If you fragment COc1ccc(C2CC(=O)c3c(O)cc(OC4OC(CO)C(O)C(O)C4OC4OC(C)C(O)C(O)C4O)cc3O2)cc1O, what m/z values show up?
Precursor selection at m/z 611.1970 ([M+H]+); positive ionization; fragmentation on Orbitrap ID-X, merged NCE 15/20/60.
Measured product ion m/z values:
# HIGH (above 30% of base peak)
303.087 [C16H15O6+]	153.018 [C7H5O4+]
# MID (5-30%)
177.055 [C10H9O3+]	71.049 [C4H7O+]	85.028 [C4H5O2+]	171.029 [C7H7O5+]	129.054 [C6H9O3+]	345.097 [C18H17O7+]	465.138 [C22H25O11+]
# LOW (below 5%)
413.124 [C22H21O8+]	163.039 [C9H7O3+]	449.145 [C22H25O10+]	147.065 [C6H11O4+]	195.029 [C9H7O5+]	431.135 [C22H23O9+]	179.034 [C9H7O4+]
